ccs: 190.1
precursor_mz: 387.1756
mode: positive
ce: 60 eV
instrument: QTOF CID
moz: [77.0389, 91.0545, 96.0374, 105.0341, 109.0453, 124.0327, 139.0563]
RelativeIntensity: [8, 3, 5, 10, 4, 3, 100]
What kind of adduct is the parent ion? [M+H]+
Computed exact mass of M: 386.1676
Give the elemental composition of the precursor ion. C18H28FN2O4S+
Formula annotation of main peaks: 139.0563 C8H8FO+, 96.0374 C6H5F+, 77.0389 C6H5+
The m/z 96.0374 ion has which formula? C6H5F+
Proposed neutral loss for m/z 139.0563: C10H20N2O3S
Which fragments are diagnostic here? 109.0453 = fluorobenzyl, 91.0545 = benzyl/tropylium, 77.0389 = phenyl
Candidate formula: C18H27FN2O4S
What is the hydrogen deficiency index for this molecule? 6
Key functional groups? methoxy; tertiary amine; sulfonamide; benzene ring; piperidine; aryl fluoride
Structure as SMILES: COc1ccc(CN2CCC(NS(=O)(=O)CC3CCCO3)CC2)cc1F
